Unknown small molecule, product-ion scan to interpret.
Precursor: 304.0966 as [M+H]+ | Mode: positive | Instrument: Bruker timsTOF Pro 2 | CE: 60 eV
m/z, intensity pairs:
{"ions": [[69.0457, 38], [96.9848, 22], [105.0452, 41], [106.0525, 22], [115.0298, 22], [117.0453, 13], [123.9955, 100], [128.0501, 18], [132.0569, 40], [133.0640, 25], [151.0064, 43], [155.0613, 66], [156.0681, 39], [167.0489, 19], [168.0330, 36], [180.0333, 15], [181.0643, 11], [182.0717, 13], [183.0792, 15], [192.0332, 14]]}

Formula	C14H14ClN5O
Smiles	Cc1nc(NC2CC(O)C2n2cccn2)c(Cl)cc1C#N
